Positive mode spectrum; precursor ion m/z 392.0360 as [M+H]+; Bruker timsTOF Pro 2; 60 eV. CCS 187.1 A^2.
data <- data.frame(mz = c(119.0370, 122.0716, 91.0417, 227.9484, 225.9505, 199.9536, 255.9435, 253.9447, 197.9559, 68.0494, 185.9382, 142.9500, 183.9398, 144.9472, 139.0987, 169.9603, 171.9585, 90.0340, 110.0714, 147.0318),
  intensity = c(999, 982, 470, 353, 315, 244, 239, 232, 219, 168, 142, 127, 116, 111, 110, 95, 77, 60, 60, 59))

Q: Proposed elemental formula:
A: C15H14BrN5O3
Q: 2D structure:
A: O=C1COc2cc(Br)cc(C(=O)NCc3nc(C4CC4)n[nH]3)c2N1
